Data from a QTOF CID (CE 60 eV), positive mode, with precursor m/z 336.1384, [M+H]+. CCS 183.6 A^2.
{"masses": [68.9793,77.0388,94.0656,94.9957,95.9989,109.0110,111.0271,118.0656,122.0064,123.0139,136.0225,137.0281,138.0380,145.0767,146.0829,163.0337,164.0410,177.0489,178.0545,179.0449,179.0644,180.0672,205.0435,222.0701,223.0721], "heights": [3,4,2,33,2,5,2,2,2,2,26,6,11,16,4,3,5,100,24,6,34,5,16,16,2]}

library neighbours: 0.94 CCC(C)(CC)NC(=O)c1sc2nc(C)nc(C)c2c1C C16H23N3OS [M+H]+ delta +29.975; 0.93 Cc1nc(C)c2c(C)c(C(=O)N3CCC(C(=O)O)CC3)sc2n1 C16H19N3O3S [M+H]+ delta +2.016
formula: C16H21N3O3S
fragments: 222.0701 C10H12N3OS+, 205.0435 C10H9N2OS+, 179.0644 C9H11N2S+, 177.0489 C9H9N2S+, 164.0410 C8H8N2S+
smiles: CCCC(C)(NC(=O)c1sc2nc(C)nc(C)c2c1C)C(=O)O
